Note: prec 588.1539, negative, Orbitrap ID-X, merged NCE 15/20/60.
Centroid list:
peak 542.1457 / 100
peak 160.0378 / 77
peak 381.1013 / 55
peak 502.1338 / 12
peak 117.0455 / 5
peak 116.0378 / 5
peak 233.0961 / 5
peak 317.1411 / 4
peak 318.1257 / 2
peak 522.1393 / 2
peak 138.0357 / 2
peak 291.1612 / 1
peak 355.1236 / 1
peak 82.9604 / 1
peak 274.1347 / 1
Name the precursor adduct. [M+HCOO]-. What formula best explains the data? C26H24F3N5O3S. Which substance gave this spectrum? PTUPB. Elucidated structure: NS(=O)(=O)c1ccc(-n2nc(CCCNC(=O)Nc3ccc(C(F)(F)F)cc3)cc2-c2ccccc2)cc1.
